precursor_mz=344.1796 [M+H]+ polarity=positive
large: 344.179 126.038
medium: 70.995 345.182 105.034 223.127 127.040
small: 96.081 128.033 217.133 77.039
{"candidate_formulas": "C19H25N3OS (+1.4 ppm), C9H23F2N9OS (+2.6 ppm), C16H23F2N3O3 (+4.6 ppm), C21H23F2NO (-7.1 ppm), C11H26FN5O4S (+9.8 ppm); 43 CHNOPSFCl formulas within 10 ppm", "formula": "C19H25N3OS", "smiles": "N(CC1CCN(Cc2csc(CC)n2)CC1)C(=O)c1ccccc1", "instrument": "Bruker timsTOF Pro 2", "collision_energy": "stepped 20/40/60 eV", "ccs": "185.0"}
